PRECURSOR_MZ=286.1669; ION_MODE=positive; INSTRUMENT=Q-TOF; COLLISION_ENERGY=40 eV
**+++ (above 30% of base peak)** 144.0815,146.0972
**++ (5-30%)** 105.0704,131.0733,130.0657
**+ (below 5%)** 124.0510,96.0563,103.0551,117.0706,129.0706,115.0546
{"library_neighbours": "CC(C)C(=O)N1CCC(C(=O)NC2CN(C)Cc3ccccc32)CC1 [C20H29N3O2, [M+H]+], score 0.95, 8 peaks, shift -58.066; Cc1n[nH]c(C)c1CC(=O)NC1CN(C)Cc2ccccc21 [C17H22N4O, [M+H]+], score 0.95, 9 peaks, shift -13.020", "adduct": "[M+H]+", "formula": "C15H19N5O", "fragments": "146.0972 C10H12N+, 144.0815 C10H10N+, 131.0733 C9H9N+, 130.0657 C9H8N+, 105.0704 C8H9+", "rdbe": "9", "groups": "amide; tertiary amine; benzene ring", "smiles": "CN1Cc2ccccc2C(NC(=O)CCc2nnc[nH]2)C1"}
